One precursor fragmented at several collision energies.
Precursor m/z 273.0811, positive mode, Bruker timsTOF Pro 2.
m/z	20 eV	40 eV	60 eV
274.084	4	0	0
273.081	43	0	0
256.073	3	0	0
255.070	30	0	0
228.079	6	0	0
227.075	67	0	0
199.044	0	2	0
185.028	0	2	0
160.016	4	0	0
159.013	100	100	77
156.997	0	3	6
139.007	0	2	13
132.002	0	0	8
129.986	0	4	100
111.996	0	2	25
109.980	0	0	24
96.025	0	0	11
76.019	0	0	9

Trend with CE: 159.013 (C6H5ClFN2+) dominant early, 129.986 (C5H2ClFN+) dominant late.
How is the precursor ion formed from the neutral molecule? [M+H]+. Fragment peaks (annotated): 255.070 C12H13ClFN2O+, 227.075 C11H13ClFN2+, 159.013 C6H5ClFN2+, 129.986 C5H2ClFN+, 96.025 C5H3FN+. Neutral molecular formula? C12H14ClFN2O2. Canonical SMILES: CC1(C(=O)O)CCN(c2ncc(Cl)cc2F)CC1. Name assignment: 1-(5-chloro-3-fluoropyridin-2-yl)-4-methylpiperidine-4-carboxylic acid.
